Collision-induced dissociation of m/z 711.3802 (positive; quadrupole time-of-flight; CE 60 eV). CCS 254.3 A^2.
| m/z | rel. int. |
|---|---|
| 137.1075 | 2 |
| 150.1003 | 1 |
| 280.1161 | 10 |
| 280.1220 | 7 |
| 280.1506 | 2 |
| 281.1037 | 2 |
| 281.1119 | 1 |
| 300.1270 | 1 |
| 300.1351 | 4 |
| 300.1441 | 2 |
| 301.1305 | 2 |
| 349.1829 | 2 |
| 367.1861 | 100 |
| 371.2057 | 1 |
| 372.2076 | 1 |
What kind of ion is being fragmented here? [2M+Na]+. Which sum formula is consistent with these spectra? C17H24N6O2. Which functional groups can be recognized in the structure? amide; alcohol; piperidine; imidazole; pyrimidine. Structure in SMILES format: CN(C)C(=O)CC1(O)CCCN(c2ncnc3c2ncn3C2CC2)C1.
